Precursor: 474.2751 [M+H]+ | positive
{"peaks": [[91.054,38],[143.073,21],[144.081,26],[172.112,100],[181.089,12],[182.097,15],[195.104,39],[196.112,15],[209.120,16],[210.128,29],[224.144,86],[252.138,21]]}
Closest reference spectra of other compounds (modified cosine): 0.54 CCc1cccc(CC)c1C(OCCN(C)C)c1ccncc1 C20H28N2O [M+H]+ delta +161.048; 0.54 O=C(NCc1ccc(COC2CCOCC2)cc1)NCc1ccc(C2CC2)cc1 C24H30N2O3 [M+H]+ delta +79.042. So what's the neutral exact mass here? 473.2678. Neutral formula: C29H35N3O3. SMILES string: CCc1cccc2c3c([nH]c12)C(CC)(CC(=O)NCC1CC(=O)N(Cc2ccccc2)C1)OCC3. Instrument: Orbitrap ID-X. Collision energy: NCE 60.
